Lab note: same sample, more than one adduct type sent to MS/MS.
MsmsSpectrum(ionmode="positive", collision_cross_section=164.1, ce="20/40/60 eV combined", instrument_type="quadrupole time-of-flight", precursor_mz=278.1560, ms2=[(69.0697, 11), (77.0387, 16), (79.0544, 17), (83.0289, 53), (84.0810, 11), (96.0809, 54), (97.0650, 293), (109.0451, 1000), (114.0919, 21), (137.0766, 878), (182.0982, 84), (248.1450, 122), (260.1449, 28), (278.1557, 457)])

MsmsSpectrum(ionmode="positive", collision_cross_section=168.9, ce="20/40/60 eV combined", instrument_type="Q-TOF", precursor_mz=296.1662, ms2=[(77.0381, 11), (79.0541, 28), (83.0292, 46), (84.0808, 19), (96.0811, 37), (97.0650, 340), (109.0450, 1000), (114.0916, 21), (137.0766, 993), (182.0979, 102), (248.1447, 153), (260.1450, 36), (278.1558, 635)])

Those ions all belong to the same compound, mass 295.1593 from 278.1560 as [M+H-H2O]+, 295.1589 from 296.1662 as [M+H]+.
1. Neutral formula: C16H22FNO3
2. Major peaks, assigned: from the [M+H-H2O]+ precursor, 248.1450 C15H19FNO+; 182.0982 C10H13FNO+; 137.0766 C9H10F+; 109.0451 C7H6F+; 97.0650 C6H9O+
3. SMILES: CC(C)(C(=O)NCC1(O)CCOCC1)c1cccc(F)c1
